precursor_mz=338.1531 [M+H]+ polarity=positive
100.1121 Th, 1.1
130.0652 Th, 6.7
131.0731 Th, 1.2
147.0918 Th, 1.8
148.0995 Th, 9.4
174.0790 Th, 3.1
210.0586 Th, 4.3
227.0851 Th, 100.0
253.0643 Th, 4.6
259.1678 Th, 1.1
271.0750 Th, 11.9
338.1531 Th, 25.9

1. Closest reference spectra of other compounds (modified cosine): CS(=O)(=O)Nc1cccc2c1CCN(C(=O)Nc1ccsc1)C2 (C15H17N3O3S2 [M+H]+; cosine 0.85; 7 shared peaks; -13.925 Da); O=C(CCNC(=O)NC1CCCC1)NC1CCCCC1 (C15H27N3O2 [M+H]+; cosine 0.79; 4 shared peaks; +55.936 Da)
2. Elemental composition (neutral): C16H23N3O3S
3. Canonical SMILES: CS(=O)(=O)Nc1cccc2c1CCN(C(=O)NCC1CCC1)C2
4. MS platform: Orbitrap ID-X
5. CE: NCE 20%
